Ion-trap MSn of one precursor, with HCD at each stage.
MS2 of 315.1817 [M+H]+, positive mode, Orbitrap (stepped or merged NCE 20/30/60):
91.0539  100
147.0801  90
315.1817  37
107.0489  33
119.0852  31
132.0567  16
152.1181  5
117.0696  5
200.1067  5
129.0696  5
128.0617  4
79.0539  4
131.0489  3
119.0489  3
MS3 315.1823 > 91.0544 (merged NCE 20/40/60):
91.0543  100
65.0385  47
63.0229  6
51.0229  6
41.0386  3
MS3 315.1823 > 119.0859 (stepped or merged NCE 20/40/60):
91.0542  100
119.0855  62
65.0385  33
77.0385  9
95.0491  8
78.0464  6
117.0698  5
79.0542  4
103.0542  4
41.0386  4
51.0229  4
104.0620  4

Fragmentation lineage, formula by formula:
C17H23N4O2+ -(C10H16N4O2)-> C7H7+
C17H23N4O2+ -(C8H12N4O2)-> C9H11+
FORMULA	C17H22N4O2
SMILES	c1ccc(OC2CC2)c(Cn2cc(CN3CCOCC3)nn2)c1
